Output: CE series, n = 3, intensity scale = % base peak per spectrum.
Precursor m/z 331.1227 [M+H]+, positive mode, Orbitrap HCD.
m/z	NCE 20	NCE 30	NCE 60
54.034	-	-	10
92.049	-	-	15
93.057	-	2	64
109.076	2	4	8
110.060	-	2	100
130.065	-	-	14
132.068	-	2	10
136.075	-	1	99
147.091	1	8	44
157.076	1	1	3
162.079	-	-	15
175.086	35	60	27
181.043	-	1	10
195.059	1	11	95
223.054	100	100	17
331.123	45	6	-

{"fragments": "223.054 C10H11N2O2S+, 195.059 C9H11N2OS+, 181.043 C8H9N2OS+, 175.086 C10H11N2O+, 162.079 C9H10N2O+, 147.091 C9H11N2+, 93.057 C6H7N+, 92.049 C6H6N+", "formula": "C16H18N4O2S", "smiles": "Cc1nc2n(c(=O)c1C)C(CC(=O)NCc1ccccn1)CS2"}
